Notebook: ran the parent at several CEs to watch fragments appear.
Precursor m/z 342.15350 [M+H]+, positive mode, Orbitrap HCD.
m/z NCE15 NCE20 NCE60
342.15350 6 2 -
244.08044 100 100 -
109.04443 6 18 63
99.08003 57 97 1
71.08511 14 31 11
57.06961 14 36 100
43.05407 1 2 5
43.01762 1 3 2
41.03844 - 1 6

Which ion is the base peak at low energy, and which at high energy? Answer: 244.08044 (C11H15FNO2S+) and 57.06961 (C4H9+), respectively.
fragments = 244.08044 C11H15FNO2S+, 109.04443 C7H6F+, 99.08003 C6H11O+, 71.08511 C5H11+, 57.06961 C4H9+
formula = C17H24FNO3S
smiles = CC(C)(C)CC(=O)N(Cc1ccccc1F)C1CCS(=O)(=O)C1
